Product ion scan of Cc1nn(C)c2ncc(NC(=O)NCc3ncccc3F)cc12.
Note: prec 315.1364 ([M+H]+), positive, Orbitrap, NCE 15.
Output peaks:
127.066:999[C6H8FN2+] 153.046:113[C7H6FN2O+] 163.098:112[C8H11N4+] 189.077:635[C9H9N4O+] 315.136:33[C15H16FN6O+]
